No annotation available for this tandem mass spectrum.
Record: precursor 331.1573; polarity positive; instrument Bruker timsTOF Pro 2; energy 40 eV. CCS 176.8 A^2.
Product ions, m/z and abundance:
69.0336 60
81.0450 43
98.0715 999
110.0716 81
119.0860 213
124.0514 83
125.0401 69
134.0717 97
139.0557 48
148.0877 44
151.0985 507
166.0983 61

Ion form [M+H]+; neutral M computed as 331.1573 - 1.0073 = 330.1500.
Elemental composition C17H19FN4O2 (+2.5 ppm, RDBE 10), picked from 52 formulas within 10 ppm.
Subformula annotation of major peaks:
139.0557 C8H8FO+, loss of C9H12N4O
134.0717 C7H8N3+, loss of C10H12FNO2
125.0401 C7H6FO+, loss of C10H14N4O
119.0860 C9H11+, loss of C8H9FN4O2
110.0716 C5H8N3+, loss of C12H12FNO2
98.0715 C4H8N3+, loss of C13H12FNO2
69.0336 C4H5O+, loss of C13H15FN4O
Here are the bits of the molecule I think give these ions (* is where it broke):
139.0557 *CCOc1ccccc1F
134.0717 *c1cc(C)nn1CCC#N
125.0401 *COc1ccccc1F
110.0716 *Cn1nc(C)cc1N*
What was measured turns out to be O(CCCC(=O)Nc1cc(C)nn1CCC#N)c1ccccc1F, i.e. C17H19FN4O2.
